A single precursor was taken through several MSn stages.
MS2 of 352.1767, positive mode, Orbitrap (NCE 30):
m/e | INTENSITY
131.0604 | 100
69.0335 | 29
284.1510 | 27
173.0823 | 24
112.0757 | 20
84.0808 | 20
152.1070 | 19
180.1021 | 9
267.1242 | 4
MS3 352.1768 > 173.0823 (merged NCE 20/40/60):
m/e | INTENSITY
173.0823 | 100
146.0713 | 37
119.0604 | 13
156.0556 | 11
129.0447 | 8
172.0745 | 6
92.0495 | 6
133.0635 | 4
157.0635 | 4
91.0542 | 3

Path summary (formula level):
C19H22N5O2+ -(C10H13NO2)-> C9H9N4+
The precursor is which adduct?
[M+H]+
Which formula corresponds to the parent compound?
C19H21N5O2
Can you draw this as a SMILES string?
O=C(C1CC1)N1CCCC(c2nc(Cc3ccc4[nH]ncc4c3)no2)C1
